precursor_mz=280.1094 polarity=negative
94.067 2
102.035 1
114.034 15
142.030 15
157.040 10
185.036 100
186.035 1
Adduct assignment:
[M-H]-
Top-ranked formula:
C16H15N3O2
Fragmentation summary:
185.036 C10H5N2O2-; 157.040 C9H5N2O-; 142.030 C9H4NO-; 114.034 C8H4N-
Ring/double-bond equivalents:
11
Which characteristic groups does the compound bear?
amide, nitrile, benzene ring, pyridine
Common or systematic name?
1-cyano-3-methyl-N-(1-oxo-1,2-dihydroisoquinolin-7-yl)cyclobutane-1-carboxamide
Canonical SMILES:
CC1CC(C#N)(C(=O)Nc2ccc3cc[nH]c(=O)c3c2)C1
Instrument:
Bruker timsTOF Pro 2
Which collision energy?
60 eV
Collision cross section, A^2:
171.3
